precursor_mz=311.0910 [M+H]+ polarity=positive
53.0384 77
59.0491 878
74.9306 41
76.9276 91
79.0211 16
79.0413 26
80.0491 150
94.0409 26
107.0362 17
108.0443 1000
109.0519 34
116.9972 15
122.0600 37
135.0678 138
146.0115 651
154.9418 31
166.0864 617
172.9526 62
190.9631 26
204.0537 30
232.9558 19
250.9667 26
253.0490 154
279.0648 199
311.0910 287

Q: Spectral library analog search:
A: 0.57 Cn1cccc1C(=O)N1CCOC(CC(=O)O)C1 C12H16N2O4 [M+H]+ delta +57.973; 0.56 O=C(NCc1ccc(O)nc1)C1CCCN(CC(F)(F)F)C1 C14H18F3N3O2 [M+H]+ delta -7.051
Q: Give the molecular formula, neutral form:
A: C13H15ClN4O3
Q: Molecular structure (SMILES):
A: COCCOc1ccc(CNc2cn[nH]c(=O)c2Cl)cn1
Q: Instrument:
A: Orbitrap ID-X
Q: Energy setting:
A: stepped or merged NCE 20/30/60
